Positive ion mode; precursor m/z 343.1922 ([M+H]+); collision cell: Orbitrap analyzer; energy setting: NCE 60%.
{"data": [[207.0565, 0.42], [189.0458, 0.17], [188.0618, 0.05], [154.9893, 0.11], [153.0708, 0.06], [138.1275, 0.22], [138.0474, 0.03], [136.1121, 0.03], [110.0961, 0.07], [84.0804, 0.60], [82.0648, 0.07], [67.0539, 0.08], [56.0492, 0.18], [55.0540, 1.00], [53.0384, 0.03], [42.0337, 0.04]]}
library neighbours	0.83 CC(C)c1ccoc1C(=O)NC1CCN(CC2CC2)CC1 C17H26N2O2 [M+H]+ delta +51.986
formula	C19H23FN4O
fragments	138.1275 C9H16N+; 84.0804 C5H10N+; 55.0540 C4H7+
smiles	O=C(NC1CCN(CC2CC2)CC1)c1ccn(-c2ccc(F)cc2)n1
